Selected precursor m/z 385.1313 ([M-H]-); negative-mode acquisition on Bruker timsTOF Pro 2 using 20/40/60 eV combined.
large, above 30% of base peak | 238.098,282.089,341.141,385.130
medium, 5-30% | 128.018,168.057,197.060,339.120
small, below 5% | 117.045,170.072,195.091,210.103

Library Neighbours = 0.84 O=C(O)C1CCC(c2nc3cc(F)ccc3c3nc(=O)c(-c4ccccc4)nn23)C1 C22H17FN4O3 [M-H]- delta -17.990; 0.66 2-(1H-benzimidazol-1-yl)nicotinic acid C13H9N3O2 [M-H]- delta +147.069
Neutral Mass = 386.1379
Candidate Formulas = C17H27ClF3O2P (-0.9 ppm), C22H18N4O3 (+1.8 ppm), C14H22N6O5S (+3.5 ppm), C8H20F5N8O2P (+4.9 ppm), C15H15FN10O2 (+5.8 ppm); 124 CHNOPSFCl formulas within 10 ppm
Formula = C22H18N4O3
Precursor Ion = C22H17N4O3-
Groups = carboxylic acid, benzene ring, pyrimidine
Smiles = n1c(=O)c(-c2ccccc2)nn2c(C3CCC(C(=O)O)C3)nc3ccccc3c12
